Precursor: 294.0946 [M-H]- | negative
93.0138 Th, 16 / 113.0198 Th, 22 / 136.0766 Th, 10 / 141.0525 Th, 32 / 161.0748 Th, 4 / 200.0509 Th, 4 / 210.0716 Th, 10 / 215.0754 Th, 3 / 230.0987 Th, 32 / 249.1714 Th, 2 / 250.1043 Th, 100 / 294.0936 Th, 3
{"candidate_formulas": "C15H15F2NO3 (-0.4 ppm), C18H14FNO2 (+3.5 ppm), C12H16F3NO4 (-4.3 ppm), C7H16F3N3O6 (+9.3 ppm), C9H18ClN5O4 (-9.7 ppm); 33 CHNOPSFCl formulas within 10 ppm", "formula": "C15H15F2NO3", "smiles": "CC(c1cc(F)ccc1F)N(C)Cc1ccc(C(=O)O)o1", "instrument": "Bruker timsTOF Pro 2", "collision_energy": "stepped 20/40/60 eV", "ccs": "194.4"}
